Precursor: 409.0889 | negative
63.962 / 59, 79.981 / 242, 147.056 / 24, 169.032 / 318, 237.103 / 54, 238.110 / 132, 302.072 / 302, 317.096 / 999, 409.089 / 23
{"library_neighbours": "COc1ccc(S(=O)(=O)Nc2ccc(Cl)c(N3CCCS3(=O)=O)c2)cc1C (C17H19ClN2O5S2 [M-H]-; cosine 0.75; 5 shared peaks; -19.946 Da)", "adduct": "[M-H]-", "formula": "C18H22N2O5S2", "fragments": "317.096 C16H17N2O3S-, 302.072 C15H14N2O3S-, 169.032 C8H9O2S-", "smiles": "S1(=O)(=O)CCCN1c1ccc(OC)c(NS(=O)(=O)c2ccc(C)cc2C)c1", "instrument": "Orbitrap ID-X", "collision_energy": "45% (normalized)"}
